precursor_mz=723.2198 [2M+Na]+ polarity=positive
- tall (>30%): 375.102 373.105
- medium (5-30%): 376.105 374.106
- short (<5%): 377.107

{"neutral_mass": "350.1146", "formula": "C16H19ClN4O3", "instrument": "Bruker timsTOF Pro 2", "collision_energy": "20 eV", "ccs": "259.7"}
